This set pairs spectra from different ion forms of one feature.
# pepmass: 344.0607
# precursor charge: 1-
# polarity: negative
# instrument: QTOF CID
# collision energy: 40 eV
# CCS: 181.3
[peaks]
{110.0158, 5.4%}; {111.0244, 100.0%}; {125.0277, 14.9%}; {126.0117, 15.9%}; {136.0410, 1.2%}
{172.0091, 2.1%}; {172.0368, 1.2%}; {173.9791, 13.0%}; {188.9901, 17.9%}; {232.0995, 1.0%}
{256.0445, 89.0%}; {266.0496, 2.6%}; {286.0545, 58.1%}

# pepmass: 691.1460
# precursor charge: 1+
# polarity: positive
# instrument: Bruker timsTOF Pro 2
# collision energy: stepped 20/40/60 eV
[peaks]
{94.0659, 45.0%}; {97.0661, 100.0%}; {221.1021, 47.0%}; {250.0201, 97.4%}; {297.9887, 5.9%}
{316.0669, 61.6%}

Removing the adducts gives 345.0680 from 344.0607 as [M-H]-, 345.0694 from 691.1460 as [2M+H]+.
- Give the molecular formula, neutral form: C14H16FNO6S
- What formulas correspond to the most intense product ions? from the [2M+H]+ precursor, 97.0661 C6H9O+
- Structure, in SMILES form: O=C(O)COc1ccc(S(=O)(=O)NCC2=CCCOC2)cc1F
